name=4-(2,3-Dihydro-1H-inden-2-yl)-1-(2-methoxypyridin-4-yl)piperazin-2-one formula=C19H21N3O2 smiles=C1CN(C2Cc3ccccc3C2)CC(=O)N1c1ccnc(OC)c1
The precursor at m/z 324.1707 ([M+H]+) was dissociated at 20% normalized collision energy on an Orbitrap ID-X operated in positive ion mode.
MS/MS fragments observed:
151.086 13 C8H11N2O+
160.112 2 C11H14N+
163.087 6 C9H11N2O+
165.102 6 C9H13N2O+
296.176 100 C18H22N3O+
324.171 23 C19H22N3O2+
